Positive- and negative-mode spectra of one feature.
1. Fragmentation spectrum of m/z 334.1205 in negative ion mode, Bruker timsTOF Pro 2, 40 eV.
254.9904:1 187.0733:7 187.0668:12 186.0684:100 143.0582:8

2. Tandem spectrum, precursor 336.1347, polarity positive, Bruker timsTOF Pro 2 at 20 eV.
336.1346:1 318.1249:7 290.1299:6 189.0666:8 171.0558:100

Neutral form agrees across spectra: 335.1278 from 334.1205 as [M-H]-; 335.1274 from 336.1347 as [M+H]+.
1. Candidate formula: C19H17N3O3
2. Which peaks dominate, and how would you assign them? from the [M-H]- precursor, 186.0684 C10H8N3O-
3. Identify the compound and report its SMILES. O=C(NCC(C(=O)O)c1ccccc1)c1ccc(-n2cccn2)cc1
